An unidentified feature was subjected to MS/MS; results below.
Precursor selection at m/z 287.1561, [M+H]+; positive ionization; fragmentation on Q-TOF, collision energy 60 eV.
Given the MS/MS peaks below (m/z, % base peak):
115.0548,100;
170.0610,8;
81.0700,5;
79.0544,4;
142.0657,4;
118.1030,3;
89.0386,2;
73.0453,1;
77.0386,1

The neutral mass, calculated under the [M+H]+ assumption, is 287.1561 - 1.0073 = 286.1488 Da.
Within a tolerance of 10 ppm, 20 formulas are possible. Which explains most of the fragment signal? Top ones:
C17H19FN2O +2.4 ppm, 100%
C7H20F2N8S -4.0 ppm, 94%
C17H22N2S -5.4 ppm, 91%
C20H18N2 +6.4 ppm, 91%
C10H16F2N8 +7.8 ppm, 91%
Since C17H19FN2O explains more fragment intensity than any rival, it was chosen (+2.4 ppm, RDBE 9).
Going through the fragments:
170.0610 C11H8NO+, loss of C6H12FN
142.0657 C10H8N+, loss of C7H12FNO
81.0700 C6H9+, loss of C11H11FN2O
79.0544 C6H7+, loss of C11H13FN2O
Pieces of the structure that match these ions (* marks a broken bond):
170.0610 *C(=O)c1ccc(-c2ccccc2)[nH]1
142.0657 *c1ccc(-c2ccccc2)[nH]1
79.0544 *c1ccccc1
Confirmed: O=C(c1ccc(-c2ccccc2)[nH]1)N1CCCC(CF)C1 (C17H19FN2O).
